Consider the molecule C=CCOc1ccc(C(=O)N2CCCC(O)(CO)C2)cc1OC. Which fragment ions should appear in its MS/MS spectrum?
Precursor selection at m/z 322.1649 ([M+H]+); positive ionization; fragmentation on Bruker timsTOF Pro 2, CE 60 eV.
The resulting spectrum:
strong (>30%): 77.039 91.054 103.054 121.029 122.037 151.040
medium (5-30%): 79.055 96.081 105.071 120.057 131.049 149.024
